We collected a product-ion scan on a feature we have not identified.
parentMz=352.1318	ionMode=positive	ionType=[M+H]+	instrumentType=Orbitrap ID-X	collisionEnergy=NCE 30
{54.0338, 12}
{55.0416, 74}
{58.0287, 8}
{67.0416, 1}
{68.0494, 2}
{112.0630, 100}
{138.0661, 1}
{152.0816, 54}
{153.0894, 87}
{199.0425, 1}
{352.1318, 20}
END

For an [M+H]+ ion, the uncharged species has mass 352.1318 - 1.0073 = 351.1245 Da.
We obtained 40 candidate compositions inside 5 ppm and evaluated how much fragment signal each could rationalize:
C17H14FN7O +0.4 ppm, 100%
C13H19F2N3O6 +0.9 ppm, 100%
C16H21N3O4S -2.1 ppm, 100%
C14H15F2N7O2 -2.9 ppm, 100%
C16H18FN3O5 +4.2 ppm, 100%
NOTE: C16H21N3O4S and C17H14FN7O tie on coverage -> reporting C16H21N3O4S (-2.1 ppm, RDBE 8)
Taking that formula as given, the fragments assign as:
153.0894 C7H11N3O+, loss of C9H11O3S
152.0816 C7H10N3O+, loss of C9H12O3S
112.0630 C5H8N2O+, loss of C11H14NO3S
58.0287 C2H4NO+, loss of C14H18N2O3S
Fragment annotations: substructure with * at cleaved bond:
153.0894 *N1CCOc2c1c(C)nn2C
152.0816 *N1CCOc2c1c(C)nn2C
112.0630 *Oc1c(*)c(C)nn1C
These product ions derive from CCOc1ccc(S(=O)(=O)N2CCOc3c2c(C)nn3C)cc1C, molecular formula C16H21N3O4S.
